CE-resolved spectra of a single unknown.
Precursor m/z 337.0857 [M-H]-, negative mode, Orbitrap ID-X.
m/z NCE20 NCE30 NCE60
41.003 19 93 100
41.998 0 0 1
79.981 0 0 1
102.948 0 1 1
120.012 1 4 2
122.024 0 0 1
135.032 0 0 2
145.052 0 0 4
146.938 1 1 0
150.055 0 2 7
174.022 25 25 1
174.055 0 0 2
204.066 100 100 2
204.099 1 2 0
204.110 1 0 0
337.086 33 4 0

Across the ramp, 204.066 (C11H10NO3-) is the base peak at the low end and 41.003 (C2HO-) at the high end.
Which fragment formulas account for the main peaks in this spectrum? 204.066 C11H10NO3-; 174.022 C6H8NO3S-; 41.003 C2HO-
So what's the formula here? C15H18N2O5S
Structural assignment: O=S(=O)(C1CC1)N1CC(C(=O)Nc2ccc(C(=O)OC)cc2)C1
